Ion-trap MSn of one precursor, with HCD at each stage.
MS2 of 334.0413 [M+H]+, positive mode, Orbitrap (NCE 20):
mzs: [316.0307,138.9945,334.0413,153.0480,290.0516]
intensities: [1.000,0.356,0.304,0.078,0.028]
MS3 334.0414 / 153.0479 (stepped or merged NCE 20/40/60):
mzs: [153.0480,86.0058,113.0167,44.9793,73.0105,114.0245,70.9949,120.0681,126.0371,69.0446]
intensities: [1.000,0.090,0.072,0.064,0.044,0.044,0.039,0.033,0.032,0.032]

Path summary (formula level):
C15H13ClN3O2S+, minus C8H4ClNO2 gives C7H9N2S+
Question: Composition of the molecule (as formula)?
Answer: C15H12ClN3O2S
Question: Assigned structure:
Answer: Cc1nc2scc(C)n2c(=O)c1NC(=O)c1ccc(Cl)cc1
